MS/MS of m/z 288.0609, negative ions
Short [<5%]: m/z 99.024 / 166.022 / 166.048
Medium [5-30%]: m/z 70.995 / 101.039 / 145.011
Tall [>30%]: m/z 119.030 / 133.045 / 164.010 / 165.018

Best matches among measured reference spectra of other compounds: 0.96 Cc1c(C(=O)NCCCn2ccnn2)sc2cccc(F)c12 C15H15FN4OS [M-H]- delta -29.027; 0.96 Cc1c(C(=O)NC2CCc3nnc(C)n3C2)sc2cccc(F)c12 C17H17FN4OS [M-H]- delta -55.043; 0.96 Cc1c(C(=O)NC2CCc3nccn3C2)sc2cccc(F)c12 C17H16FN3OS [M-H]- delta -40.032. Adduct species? [M-H]-. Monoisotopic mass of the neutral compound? 289.0685. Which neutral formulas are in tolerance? C14H12FN3OS (-1.2 ppm), C13H11N3O5 (-5.9 ppm), C19H12ClN (+8.1 ppm); 41 CHNOPSFCl formulas within 10 ppm. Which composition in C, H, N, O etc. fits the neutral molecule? C14H12FN3OS. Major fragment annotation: 165.018 C9H6FS-, 164.010 C9H5FS-, 145.011 C9H5S-. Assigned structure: Cc1c(C(=O)NCc2ncc[nH]2)sc2cccc(F)c12. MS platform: Bruker timsTOF Pro 2. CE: 60 eV. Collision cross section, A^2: 164.0.
